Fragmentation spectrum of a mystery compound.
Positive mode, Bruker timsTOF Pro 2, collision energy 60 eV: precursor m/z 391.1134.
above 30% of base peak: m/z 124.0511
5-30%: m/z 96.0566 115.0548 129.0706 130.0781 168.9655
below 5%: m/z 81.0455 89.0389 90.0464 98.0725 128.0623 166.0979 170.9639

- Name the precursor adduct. [M+H]+
- What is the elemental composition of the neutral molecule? C18H23BrN4O
- Give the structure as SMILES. Cc1cc(NC(=O)N2CC(Cc3ccccc3Br)C2)nn1C(C)C
